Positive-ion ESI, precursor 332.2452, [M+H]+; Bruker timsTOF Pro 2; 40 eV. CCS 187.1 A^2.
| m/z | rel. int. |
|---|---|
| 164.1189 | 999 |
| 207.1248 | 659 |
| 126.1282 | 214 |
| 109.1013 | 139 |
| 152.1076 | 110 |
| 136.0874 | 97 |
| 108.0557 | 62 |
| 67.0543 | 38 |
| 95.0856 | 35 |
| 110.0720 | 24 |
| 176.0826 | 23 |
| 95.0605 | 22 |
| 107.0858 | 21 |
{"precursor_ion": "C18H30N5O+", "fragments": "207.1248 C10H15N4O+; 164.1189 C9H14N3+; 126.1282 C8H16N+", "formula": "C18H29N5O", "groups": "urea, piperidine, pyrrolidine, pyrazole", "smiles": "Cn1cc(N2CCCC(NC(=O)N3CC4CCCCC4C3)C2)cn1"}
